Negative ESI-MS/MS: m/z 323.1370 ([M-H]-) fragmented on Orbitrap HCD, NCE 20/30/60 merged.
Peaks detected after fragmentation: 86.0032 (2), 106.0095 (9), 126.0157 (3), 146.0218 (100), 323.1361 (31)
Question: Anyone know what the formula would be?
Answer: C17H19F3N2O
Question: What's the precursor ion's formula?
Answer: C17H18F3N2O-
Question: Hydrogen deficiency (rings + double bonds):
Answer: 8
Question: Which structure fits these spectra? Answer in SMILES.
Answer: O=C(Nc1ccc(F)c(F)c1F)NC12CC3CC(CC(C3)C1)C2
